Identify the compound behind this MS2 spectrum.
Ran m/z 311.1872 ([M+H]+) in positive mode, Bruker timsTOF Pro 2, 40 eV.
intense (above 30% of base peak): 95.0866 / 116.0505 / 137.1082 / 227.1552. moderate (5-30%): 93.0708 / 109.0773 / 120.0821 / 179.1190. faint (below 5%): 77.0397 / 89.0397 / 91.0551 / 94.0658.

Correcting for [M+H]+, the parent compound comes out at 311.1872 - 1.0073 = 310.1799 Da.
24 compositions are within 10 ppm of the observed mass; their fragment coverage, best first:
C18H22N4O +1.8 ppm, 100%
C11H19FN10 +6.8 ppm, 100%
C15H23FN4O2 -1.9 ppm, 84%
C16H27N2O2P -3.5 ppm, 84%
C15H26N4OS -9.1 ppm, 84%
Both C18H22N4O and C11H19FN10 account for the product ions equally. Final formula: C18H22N4O (+1.8 ppm, RDBE 10).
Fragments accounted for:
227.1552 C15H19N2+, loss of C3H4N2O
179.1190 C10H15N2O+, loss of C8H8N2
137.1082 C8H13N2+, loss of C10H10N2O
116.0505 C8H6N+, loss of C10H17N3O
109.0773 C6H9N2+, loss of C12H14N2O
95.0866 C7H11+, loss of C11H12N4O
93.0708 C7H9+, loss of C11H14N4O
91.0551 C7H7+, loss of C11H16N4O; benzyl/tropylium
89.0397 C7H5+, loss of C11H18N4O
Hit: 4-({[1-(5-methyl-1,2,4-oxadiazol-3-yl)cycloheptyl]amino}methyl)benzonitrile, C18H22N4O, Cc1nc(C2(NCc3ccc(C#N)cc3)CCCCCC2)no1
